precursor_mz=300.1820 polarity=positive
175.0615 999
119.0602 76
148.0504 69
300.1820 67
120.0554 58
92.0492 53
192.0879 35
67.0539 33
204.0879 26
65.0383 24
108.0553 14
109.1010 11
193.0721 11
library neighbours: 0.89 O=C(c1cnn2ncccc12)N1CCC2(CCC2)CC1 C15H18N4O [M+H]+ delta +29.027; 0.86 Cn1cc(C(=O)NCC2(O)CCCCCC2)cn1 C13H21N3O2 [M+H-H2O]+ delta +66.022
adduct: [M+H]+
formula: C16H21N5O
smiles: Cn1ccc(-c2[nH]ncc2C(=O)NC2CC23CCCCC3)n1
instrument: Orbitrap ID-X
collision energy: stepped or merged NCE 20/30/60
